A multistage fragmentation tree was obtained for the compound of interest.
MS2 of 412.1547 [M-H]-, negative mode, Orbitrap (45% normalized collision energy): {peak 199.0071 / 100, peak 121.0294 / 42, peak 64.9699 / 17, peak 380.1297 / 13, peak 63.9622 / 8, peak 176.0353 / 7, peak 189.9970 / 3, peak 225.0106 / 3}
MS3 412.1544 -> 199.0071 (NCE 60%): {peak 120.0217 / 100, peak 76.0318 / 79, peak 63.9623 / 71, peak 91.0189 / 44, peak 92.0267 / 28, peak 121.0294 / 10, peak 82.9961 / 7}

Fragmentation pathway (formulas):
C18H26N3O6S- -(C10H19N3O2)-> C8H7O4S-
Question: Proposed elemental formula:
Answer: C18H27N3O6S
Question: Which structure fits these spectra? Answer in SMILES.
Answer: COC(=O)c1ccc(OC)c(S(=O)(=O)NCC2CCN(C(=O)N(C)C)CC2)c1
